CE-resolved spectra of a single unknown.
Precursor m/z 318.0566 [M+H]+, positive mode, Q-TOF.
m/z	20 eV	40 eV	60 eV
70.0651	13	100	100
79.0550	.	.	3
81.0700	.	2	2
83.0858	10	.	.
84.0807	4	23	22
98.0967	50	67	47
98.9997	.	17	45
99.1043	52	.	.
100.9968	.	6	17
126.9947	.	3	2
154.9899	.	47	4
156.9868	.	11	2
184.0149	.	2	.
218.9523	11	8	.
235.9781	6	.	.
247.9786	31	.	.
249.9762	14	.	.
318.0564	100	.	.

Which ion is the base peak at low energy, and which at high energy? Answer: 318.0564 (C13H17ClNO4S+) and 70.0651 (C4H8N+), respectively.
MS2 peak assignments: 247.9786 C8H7ClNO4S+; 218.9523 C7H4ClO4S+; 154.9899 C7H4ClO2+; 99.1043 C6H13N+; 98.0967 C6H12N+; 84.0807 C5H10N+; 70.0651 C4H8N+. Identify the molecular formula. C13H16ClNO4S. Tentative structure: O=C(O)c1ccc(Cl)c(S(=O)(=O)N2CCCCCC2)c1.
